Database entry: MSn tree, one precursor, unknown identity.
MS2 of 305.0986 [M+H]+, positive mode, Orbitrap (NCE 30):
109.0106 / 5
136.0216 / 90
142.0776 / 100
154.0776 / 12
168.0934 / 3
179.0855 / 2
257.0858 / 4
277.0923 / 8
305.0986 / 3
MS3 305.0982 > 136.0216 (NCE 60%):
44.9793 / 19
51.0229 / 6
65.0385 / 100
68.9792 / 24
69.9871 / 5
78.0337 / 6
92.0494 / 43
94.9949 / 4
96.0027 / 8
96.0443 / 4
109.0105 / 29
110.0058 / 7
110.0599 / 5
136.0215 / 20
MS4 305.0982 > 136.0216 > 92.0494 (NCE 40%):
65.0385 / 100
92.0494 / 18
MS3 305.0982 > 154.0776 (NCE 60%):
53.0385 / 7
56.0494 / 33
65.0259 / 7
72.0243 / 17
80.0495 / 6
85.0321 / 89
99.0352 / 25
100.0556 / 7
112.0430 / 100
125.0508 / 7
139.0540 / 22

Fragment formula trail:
C13H14FN6S+ -(C6H5N3S)-> C7H9FN3+
- Formula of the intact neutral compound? C13H13FN6S
- Give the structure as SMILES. c1ccsc1-n1cc(CNc2ncnc(CC)c2F)nn1
